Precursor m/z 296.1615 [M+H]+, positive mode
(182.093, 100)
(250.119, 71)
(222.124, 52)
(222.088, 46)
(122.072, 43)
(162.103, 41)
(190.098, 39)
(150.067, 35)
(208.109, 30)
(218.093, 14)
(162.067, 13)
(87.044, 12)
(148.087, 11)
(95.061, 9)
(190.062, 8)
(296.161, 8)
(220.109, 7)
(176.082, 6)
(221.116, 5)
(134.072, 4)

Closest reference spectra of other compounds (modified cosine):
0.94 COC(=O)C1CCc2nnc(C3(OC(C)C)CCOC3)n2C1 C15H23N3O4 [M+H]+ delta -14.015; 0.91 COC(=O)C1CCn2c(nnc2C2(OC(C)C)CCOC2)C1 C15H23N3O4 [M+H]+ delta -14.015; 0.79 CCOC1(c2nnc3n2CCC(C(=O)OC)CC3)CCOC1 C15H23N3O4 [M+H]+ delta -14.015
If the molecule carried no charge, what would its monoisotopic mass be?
295.1532
Which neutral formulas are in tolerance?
C11H22FN3O5 (-0.4 ppm), C12H26NO5P (-2.2 ppm), C13H26ClNO4 (-2.8 ppm), C12H26FN3S2 (-3.4 ppm), C14H21N3O4 (+3.4 ppm); 20 CHNOPSFCl formulas within 10 ppm
Suggest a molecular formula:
C14H21N3O4
Inferred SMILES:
CCOC1(c2nnc3n2CC(C(=O)OC)CC3)CCOC1
Instrument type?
Bruker timsTOF Pro 2
CE:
40 eV
Collision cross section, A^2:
164.2
